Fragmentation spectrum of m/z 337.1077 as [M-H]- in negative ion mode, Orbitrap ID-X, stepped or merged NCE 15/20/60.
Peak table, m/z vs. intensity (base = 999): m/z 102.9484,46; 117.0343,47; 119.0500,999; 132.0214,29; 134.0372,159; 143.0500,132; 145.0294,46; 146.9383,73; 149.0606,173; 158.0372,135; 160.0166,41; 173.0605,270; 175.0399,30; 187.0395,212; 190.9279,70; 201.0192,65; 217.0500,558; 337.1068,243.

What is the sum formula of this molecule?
C20H18O5
Annotated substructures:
ketone, phenol, methoxy, benzene ring
SMILES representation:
C(C(=O)C=Cc1ccc(O)cc1)C(=O)C=Cc1ccc(O)c(OC)c1
Name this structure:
Demethoxycurcumin
